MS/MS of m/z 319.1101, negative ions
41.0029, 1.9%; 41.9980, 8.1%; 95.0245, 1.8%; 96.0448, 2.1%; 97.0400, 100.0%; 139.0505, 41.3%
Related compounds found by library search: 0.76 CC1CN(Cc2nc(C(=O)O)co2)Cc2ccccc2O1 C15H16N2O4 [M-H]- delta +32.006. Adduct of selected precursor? [M-H]-. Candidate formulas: C16H17FN2O4 (+0.4 ppm), C10H21N6O2PS (-3.3 ppm), C17H13FN6 (-3.7 ppm); 30 CHNOPSFCl formulas within 5 ppm. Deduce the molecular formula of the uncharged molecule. C16H17FN2O4. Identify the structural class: Halobenzenes. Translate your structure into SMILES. COC(=O)C1C(c2cccc(F)c2)c2c([nH][nH]c2=O)CC1(C)O. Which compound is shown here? methyl 4-(3-fluorophenyl)-3,6-dihydroxy-6-methyl-4,5,6,7-tetrahydro-1H-indazole-5-carboxylate. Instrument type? Orbitrap ID-X. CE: 60% (normalized).
